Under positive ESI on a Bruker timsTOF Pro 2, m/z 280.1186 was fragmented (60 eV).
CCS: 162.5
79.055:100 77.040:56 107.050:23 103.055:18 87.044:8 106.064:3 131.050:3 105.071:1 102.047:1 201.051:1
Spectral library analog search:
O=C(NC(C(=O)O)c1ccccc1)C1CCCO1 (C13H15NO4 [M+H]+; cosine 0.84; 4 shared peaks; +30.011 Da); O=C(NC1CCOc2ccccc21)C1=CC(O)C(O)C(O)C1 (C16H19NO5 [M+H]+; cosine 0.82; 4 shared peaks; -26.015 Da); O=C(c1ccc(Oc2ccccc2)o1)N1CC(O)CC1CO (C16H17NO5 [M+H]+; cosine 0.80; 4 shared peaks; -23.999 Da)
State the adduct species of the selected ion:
[M+H]+
Calculate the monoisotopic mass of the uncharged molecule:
279.1107
Predicted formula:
C14H17NO5
Note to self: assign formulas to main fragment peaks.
131.050 C9H7O+, 106.064 C7H8N+, 103.055 C8H7+, 87.044 C4H7O2+, 79.055 C6H7+, 77.040 C6H5+
Elucidated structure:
O=C(O)CC(NC(=O)C1COCCO1)c1ccccc1
